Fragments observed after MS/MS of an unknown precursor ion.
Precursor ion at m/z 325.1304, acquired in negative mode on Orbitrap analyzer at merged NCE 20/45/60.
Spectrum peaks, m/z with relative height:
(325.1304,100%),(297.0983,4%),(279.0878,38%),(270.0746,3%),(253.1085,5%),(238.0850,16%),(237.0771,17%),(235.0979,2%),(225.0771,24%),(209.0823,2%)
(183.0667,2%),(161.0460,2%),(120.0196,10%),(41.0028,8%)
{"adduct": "[M-H]-", "formula": "C17H18N4O3", "smiles": "CCOC(=O)CCc1c(C)nc2nc(-c3ccccc3)[nH]n2c1=O"}
